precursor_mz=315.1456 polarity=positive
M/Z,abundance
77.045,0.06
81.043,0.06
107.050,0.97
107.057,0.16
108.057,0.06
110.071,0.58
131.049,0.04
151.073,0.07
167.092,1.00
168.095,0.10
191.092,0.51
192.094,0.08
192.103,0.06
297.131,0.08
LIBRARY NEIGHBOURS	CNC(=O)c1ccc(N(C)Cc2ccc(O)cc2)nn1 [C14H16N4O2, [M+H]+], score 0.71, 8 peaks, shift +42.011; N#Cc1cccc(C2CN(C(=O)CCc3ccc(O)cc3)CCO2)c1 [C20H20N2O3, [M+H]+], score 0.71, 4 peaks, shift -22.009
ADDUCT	[M+H]+
FORMULA	C16H18N4O3
DIAGNOSTIC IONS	107.050 = hydroxybenzyl
SMILES	CN1CCn2nc(NC(=O)CCc3ccc(O)cc3)cc2C1=O
INSTRUMENT	Bruker timsTOF Pro 2
COLLISION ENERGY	40 eV
CCS	237.1
